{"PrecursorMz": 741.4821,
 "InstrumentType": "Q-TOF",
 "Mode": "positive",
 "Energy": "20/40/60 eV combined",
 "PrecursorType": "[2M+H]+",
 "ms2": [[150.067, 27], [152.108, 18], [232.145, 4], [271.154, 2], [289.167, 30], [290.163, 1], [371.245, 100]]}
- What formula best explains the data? C21H30N4O2
- Structure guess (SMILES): O=C1CCC2CN(c3cncc(OC4CCCCC4)n3)CCC2N1C1CC1
- Which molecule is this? 6-[6-(cyclohexyloxy)pyrazin-2-yl]-1-cyclopropyl-decahydro-1,6-naphthyridin-2-one
